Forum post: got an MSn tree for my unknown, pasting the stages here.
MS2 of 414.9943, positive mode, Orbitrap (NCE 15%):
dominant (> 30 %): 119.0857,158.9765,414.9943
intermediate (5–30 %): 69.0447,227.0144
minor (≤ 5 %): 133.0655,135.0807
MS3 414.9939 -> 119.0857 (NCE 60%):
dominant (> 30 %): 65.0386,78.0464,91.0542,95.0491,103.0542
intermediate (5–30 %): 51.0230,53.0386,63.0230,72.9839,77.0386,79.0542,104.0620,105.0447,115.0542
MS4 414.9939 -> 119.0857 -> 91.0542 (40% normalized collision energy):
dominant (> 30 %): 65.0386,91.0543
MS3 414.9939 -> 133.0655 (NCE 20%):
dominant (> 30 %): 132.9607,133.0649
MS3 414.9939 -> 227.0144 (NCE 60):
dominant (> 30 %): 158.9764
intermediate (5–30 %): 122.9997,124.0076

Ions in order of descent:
C18H15Cl4N2O+ -(C8H6Cl2O)-> C10H9Cl2N2+
Adduct	[M+H]+
Formula	C18H14Cl4N2O
Smiles	Clc1ccc(C(Cn2ccnc2)OCc2c(Cl)cccc2Cl)c(Cl)c1
Name	Isoconazole
